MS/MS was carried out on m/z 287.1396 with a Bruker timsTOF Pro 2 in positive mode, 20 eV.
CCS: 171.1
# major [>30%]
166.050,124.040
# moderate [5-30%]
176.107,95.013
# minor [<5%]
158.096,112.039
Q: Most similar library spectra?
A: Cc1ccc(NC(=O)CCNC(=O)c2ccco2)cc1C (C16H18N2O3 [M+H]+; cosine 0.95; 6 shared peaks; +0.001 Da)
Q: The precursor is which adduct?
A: [M+H]+
Q: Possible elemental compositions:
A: C9H24ClN4O2P (-0.8 ppm), C16H18N2O3 (+2.0 ppm), C10H19N6O2P (+5.6 ppm), C9H23FN4OS2 (+9.1 ppm); 31 CHNOPSFCl formulas within 10 ppm
Q: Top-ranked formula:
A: C16H18N2O3
Q: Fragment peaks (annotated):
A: 176.107 C11H14NO+; 166.050 C8H8NO3+; 124.040 C6H6NO2+; 112.039 C5H6NO2+; 95.013 C5H3O2+
Q: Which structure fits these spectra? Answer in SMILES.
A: CCc1cccc(NC(=O)CCNC(=O)c2ccco2)c1
Q: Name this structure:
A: N-(3-ethylphenyl)-3-[(furan-2-yl)formamido]propanamide
